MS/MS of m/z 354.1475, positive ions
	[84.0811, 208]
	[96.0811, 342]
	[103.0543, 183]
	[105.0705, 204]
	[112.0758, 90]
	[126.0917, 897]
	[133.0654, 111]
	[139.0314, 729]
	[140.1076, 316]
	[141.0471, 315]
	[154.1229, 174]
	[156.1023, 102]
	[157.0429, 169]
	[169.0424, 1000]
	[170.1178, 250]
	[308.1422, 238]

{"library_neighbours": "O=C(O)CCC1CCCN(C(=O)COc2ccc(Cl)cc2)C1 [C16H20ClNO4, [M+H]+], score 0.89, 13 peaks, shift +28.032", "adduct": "[M+H]+", "candidate_formulas": "C11H24ClN7O2S (+0.4 ppm), C13H21F2N3O6 (+1.1 ppm), C18H24ClNO4 (+2.4 ppm), C14H20FN7OS (-9.0 ppm), C14H20ClN7O2 (+10.0 ppm); 66 CHNOPSFCl formulas within 10 ppm", "formula": "C18H24ClNO4", "smiles": "Cc1cc(OCC(=O)N2CCCC(CCC(=O)O)C2)cc(C)c1Cl", "instrument": "Bruker timsTOF Pro 2", "collision_energy": "40 eV", "ccs": "186.6"}
